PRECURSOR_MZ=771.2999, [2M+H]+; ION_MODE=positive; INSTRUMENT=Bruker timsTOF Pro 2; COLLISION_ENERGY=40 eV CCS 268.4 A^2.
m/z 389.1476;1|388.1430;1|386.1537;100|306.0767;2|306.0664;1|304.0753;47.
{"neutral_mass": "385.1460", "formula": "C20H23N3O3S", "smiles": "n1nc(SCc2cc(=O)oc3c(C)c(O)ccc23)n(C2CCCCC2)c1C"}
